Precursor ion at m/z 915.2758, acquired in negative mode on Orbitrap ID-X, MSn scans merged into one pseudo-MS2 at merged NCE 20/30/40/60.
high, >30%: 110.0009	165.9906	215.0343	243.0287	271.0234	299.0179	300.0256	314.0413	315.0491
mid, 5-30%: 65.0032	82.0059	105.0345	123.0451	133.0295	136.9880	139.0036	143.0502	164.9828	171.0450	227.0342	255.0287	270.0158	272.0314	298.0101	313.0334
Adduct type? [M-H]-. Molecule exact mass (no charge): 916.2849. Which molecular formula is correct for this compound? C40H52O24. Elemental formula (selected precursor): C40H51O24-. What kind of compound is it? Flavonoid glycosides. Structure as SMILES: COc1c(OC2OC(C)C(O)C(O)C2O)cc2oc(-c3ccc(O)cc3)c(OC3OC(COC4OC(C)C(O)C(O)C4O)C(O)C(O)C3OC3OC(C)C(O)C(O)C3O)c(=O)c2c1O.
